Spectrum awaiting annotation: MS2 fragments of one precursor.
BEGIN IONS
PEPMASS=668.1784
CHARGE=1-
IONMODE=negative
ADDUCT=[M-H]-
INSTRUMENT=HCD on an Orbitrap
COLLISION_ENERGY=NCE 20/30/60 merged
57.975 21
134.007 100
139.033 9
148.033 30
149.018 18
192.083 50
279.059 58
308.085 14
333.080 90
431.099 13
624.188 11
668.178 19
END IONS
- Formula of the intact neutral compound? C35H32FN5O4S2
- Predicted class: Tetrahydroisoquinolines
- What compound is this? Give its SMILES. CN(C)CC#Cc1ccc(OCCCc2sc(N3CCc4cccc(C(=O)Nc5nc6ccccc6s5)c4C3)nc2C(=O)O)c(F)c1
